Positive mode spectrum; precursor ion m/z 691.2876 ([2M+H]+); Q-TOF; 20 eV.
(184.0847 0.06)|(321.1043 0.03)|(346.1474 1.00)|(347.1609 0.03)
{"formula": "C19H23NO3S", "fragments": "346.1474 C19H24NO3S+"}
